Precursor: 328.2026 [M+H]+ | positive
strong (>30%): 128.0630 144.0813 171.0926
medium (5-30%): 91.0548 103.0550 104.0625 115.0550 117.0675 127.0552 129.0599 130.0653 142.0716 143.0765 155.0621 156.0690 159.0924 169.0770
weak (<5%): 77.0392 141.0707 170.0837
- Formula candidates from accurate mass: C12H25N9S (-0.1 ppm), C19H25N3O2 (+2.0 ppm), C18H30ClNO2 (-3.6 ppm), C12H30FN5S2 (+8.1 ppm), C16H29N3O2S (-8.3 ppm); 27 CHNOPSFCl formulas within 10 ppm
- Give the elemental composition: C19H25N3O2
- What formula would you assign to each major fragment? 171.0926 C11H11N2+, 156.0690 C10H8N2+, 144.0813 C10H10N+
- Any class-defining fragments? 91.0548 = benzyl/tropylium, 77.0392 = phenyl
- Top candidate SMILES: CCOC1CC(CC(=O)NCc2ccc(-n3cccn3)cc2C)C1
- Which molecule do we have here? 2-(3-ethoxycyclobutyl)-N-{[2-methyl-4-(1H-pyrazol-1-yl)phenyl]methyl}acetamide
- Instrument: Bruker timsTOF Pro 2
- CE: 60 eV
- Collision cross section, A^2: 170.7
